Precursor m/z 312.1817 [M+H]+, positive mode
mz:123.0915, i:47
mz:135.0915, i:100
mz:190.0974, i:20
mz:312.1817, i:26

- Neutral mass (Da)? 311.1746
- Elemental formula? C17H21N5O
- Substructures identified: amide, pyridine, pyrimidine
- Compound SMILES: N(C)(C)c1ncccc1CNC(=O)c1ncnc2c1CCCC2
- MS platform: Orbitrap ID-X
- CE: NCE 20
